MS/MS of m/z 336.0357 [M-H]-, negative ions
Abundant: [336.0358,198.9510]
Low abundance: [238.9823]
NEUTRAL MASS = 337.0426
FORMULA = C14H16BrN3O2
PRECURSOR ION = C14H15BrN3O2-
FRAGMENTS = 238.9823 C9H8BrN2O-, 198.9510 C6H4BrN2O-
GROUPS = amide; pyridine; aryl bromide
SMILES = Cc1noc(C)c1C(C)(C)NC(=O)c1cncc(Br)c1
INSTRUMENT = Bruker timsTOF Pro 2
COLLISION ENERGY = 20 eV
CCS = 169.5
